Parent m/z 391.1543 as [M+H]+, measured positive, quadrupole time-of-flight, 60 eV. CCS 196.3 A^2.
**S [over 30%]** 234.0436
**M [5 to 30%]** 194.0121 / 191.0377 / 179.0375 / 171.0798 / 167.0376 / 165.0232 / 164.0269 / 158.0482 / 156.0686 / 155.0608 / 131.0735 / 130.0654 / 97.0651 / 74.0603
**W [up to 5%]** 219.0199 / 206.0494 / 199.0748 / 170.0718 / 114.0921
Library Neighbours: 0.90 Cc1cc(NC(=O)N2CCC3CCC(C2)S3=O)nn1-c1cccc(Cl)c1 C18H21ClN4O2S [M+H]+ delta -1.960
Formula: C19H23ClN4O3
Groups: urea; benzene ring; morpholine; pyrazole; aryl chloride
Smiles: Cc1cc(NC(=O)N2CCOC3(CCCOC3)C2)nn1-c1cccc(Cl)c1
Name: N-[1-(3-chlorophenyl)-5-methyl-1H-pyrazol-3-yl]-1,8-dioxa-4-azaspiro[5.5]undecane-4-carboxamide
